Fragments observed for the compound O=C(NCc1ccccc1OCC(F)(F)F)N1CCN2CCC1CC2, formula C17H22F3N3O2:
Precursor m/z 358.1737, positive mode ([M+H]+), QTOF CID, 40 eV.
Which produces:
189.0528:28 127.1231:34 99.0919:12 98.0965:16 91.0544:13 84.0811:100 82.0653:28 72.0810:75
Collision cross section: 181.8
